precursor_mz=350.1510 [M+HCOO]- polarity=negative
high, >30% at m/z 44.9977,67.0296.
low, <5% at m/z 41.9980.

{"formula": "C19H19N3O", "fragments": "67.0296 C3H3N2-", "smiles": "c1(-c2ccc(C(=O)NCCCn3ccnc3)cc2)ccccc1", "instrument": "Orbitrap ID-X", "collision_energy": "NCE 60%"}
